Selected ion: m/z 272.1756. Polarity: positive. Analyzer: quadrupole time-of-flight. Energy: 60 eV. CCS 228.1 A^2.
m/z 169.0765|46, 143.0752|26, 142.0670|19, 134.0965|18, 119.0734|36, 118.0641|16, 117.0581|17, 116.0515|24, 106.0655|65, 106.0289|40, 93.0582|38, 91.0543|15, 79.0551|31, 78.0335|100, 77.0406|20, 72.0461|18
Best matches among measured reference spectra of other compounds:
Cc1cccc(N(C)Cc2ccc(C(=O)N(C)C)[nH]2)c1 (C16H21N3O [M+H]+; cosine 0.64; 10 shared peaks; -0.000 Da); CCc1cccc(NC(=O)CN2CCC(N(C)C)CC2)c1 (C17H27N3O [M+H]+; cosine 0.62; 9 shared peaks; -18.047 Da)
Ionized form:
[M+H]+
What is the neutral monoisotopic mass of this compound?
271.1685
State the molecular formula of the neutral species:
C16H21N3O
What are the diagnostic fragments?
77.0406 = phenyl
Structure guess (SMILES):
CCN(Cc1ccc(C(=O)N(C)C)[nH]1)c1ccccc1
Any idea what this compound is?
5-{[ethyl(phenyl)amino]methyl}-N,N-dimethyl-1H-pyrrole-2-carboxamide
